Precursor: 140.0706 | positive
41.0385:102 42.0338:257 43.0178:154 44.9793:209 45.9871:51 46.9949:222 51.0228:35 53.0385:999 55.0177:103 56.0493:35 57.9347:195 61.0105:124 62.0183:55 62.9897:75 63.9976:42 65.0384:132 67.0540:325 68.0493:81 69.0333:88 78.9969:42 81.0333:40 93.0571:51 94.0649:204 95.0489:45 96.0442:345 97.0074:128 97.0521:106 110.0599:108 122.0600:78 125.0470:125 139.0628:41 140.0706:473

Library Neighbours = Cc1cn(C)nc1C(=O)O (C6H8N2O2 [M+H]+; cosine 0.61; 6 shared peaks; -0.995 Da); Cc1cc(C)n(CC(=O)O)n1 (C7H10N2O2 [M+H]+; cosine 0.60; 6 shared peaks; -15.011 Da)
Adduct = [M+H]+
Neutral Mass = 139.0633
Candidate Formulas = C7H9NO2 (0.0 ppm)
Formula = C7H9NO2
Class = Organoheterocyclic compounds > Pyridines and derivatives > Methylpyridines
Groups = pyridine
Smiles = Cn1ccc(=O)c(O)c1C
Name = deferiprone
Instrument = Orbitrap ID-X
Collision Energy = NCE 60
